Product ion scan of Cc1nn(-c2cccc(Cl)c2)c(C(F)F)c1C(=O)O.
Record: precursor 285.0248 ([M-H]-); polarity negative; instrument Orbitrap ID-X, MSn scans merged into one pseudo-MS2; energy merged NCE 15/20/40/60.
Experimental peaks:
50.003	18
158.041	24
159.996	3
165.045	3
170.028	10
180.002	3
194.017	63
201.022	16	C11H6ClN2-
206.005	100
221.028	63	C11H7ClFN2-
241.034	29	C11H8ClF2N2-
285.024	6	C12H8ClF2N2O2-
